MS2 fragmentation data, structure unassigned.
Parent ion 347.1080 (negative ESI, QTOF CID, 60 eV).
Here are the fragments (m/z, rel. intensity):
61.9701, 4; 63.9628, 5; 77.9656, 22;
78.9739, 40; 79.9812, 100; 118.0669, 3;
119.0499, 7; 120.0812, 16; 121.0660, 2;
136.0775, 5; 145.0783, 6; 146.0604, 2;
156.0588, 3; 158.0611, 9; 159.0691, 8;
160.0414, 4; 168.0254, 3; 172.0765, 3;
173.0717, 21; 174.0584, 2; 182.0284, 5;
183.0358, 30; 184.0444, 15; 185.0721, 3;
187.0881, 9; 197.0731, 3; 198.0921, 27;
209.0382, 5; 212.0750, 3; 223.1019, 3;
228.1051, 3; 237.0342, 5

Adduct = [M-H]-
Precursor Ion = C17H19N2O4S-
Fragments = 198.0921 C13H12NO-; 183.0358 C8H9NO2S-; 79.9812 H2NO2S-; 78.9739 HNO2S-; 77.9656 NO2S-
Formula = C17H20N2O4S
Smiles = c1(S(N)(=O)=O)cc(C)c(C)c(C(=O)N2CCCC2c2ccco2)c1
Name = 3-[2-(furan-2-yl)pyrrolidine-1-carbonyl]-4,5-dimethylbenzene-1-sulfonamide
